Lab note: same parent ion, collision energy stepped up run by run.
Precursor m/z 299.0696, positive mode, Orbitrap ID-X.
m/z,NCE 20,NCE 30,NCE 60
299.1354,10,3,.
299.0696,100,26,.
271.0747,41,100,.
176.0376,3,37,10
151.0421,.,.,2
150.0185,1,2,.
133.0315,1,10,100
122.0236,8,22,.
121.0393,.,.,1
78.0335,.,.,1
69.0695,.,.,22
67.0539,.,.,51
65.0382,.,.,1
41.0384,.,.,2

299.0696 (C12H15N2O5S+) is most intense at low collision energy but is overtaken by 133.0315 (C5H9O2S+) at high collision energy.
Q: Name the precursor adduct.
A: [M+H]+
Q: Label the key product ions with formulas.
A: 271.0747 C11H15N2O4S+; 176.0376 C6H10NO3S+; 133.0315 C5H9O2S+; 122.0236 C6H4NO2+; 69.0695 C5H9+; 67.0539 C5H7+
Q: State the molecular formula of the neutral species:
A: C12H14N2O5S
Q: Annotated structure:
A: O=C(NC1CCCS(=O)(=O)C1)c1ccc(C(=O)O)nc1
